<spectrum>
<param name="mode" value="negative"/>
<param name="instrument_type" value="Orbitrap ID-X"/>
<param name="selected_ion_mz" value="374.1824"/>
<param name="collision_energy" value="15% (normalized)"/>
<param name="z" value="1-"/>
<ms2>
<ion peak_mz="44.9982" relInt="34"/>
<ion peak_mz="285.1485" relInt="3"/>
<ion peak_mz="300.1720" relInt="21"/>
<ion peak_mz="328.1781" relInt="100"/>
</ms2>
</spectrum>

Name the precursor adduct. [M+HCOO]-. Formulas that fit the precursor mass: C12H23F4N5O (+1.0 ppm), C13H28FNO7 (-2.4 ppm), C17H23N5O2 (-3.0 ppm), C10H28FN7S2 (+3.1 ppm); 14 CHNOPSFCl formulas within 5 ppm. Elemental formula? C17H23N5O2. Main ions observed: 328.1781 C17H22N5O2-. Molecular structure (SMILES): COc1ccc(-c2cn(CC(=O)NC3CCCCCC3)nn2)cn1.
